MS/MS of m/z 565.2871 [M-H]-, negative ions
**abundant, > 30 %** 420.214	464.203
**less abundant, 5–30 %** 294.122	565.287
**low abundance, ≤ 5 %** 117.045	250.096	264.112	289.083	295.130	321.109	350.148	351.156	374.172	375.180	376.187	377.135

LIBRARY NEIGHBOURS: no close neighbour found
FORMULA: C28H38N8O5
SMILES: C1COCCN1c1nc(-c2ccc(NC(=O)N3CCOC(C)C3)cc2)nc2c1cnn2CCCCCCC(=O)NO
NAME: HDACs/mTOR Inhibitor 1
INSTRUMENT: Orbitrap ID-X
COLLISION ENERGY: merged NCE 15/20/60
